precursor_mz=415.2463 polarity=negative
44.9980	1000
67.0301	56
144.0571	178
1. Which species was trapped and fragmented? [M+HCOO]-
2. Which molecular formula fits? C20H30N6O
3. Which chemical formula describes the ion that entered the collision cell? C21H31N6O3-
4. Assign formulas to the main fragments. 144.0571 C8H6N3-, 67.0301 C3H3N2-
5. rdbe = 9
6. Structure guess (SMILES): CN(C)C(CNC(=O)NCc1ccc(-n2ccnc2)nc1)C1CCCCC1
7. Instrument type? Orbitrap ID-X
8. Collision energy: NCE 60%
